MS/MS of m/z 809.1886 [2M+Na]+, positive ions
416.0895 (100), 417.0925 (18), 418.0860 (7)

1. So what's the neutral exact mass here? 393.0993
2. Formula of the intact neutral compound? C20H16ClN5O2
3. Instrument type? Bruker timsTOF Pro 2
4. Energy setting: 20 eV
5. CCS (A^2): 275.4
